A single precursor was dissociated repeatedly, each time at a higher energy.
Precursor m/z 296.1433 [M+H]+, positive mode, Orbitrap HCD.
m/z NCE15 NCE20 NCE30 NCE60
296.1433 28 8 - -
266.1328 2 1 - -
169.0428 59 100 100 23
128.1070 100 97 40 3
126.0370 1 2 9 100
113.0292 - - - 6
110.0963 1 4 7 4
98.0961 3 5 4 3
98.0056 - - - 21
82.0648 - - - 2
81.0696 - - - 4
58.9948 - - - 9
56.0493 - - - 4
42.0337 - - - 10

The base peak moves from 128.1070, C7H14NO+, at the lowest energy to 126.0370, C6H8NS+, at the highest.
fragments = 169.0428 C7H9N2OS+; 128.1070 C7H14NO+; 126.0370 C6H8NS+; 98.0056 C4H4NS+
formula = C14H21N3O2S
smiles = CC(CNC(=O)N1CCC2(CCO2)CC1)c1nccs1
